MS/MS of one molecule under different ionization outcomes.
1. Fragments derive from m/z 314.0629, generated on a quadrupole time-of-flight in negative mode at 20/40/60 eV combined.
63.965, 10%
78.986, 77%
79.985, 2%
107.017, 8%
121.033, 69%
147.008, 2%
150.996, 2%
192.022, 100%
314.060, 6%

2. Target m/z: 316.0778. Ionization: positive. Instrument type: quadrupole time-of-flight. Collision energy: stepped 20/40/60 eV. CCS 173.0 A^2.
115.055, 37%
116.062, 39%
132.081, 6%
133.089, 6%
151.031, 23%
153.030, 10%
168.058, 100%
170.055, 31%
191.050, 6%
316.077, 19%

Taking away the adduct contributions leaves 315.0702 from 314.0629 as [M-H]-; 315.0705 from 316.0778 as [M+H]+.
formula	C14H18ClNO3S
fragments	from the [M+H]+ precursor, 168.058 C9H11ClN+, 151.031 C9H8Cl+, 132.081 C9H10N+, 116.062 C9H8+, 115.055 C9H7+
smiles	CCCS(=O)(=O)CC(=O)NC1CC1c1cccc(Cl)c1
name	N-[2-(3-chlorophenyl)cyclopropyl]-2-(propane-1-sulfonyl)acetamide
